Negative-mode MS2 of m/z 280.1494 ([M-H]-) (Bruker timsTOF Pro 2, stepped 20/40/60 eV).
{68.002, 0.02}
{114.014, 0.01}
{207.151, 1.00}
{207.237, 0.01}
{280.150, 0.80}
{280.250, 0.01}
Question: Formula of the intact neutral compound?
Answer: C14H23N3OS
Question: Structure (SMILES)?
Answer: CCCCC1CCC(C(=O)Nc2nnc(C)s2)CC1
